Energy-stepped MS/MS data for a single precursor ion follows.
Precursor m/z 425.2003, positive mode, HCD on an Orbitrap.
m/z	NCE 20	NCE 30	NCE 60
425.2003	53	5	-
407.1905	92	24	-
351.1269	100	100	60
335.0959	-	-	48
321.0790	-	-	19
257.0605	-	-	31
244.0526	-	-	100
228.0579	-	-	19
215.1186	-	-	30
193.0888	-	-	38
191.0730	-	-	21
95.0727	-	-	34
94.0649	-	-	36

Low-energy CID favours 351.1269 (C21H20ClN2O+), whereas high-energy CID favours 244.0526 (C14H11ClNO+).
Note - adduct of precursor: [M+H]+. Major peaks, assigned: 407.1905 C25H28ClN2O+; 351.1269 C21H20ClN2O+; 335.0959 C20H16ClN2O+; 321.0790 C19H14ClN2O+; 244.0526 C14H11ClNO+; 228.0579 C14H11ClN+; 215.1186 C13H15N2O+. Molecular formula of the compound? C25H29ClN2O2. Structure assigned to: Cav 2.2 blocker 1. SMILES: COc1ccccc1-n1nc(C2CC(C)(C)OC(C)(C)C2)cc1-c1ccc(Cl)cc1.
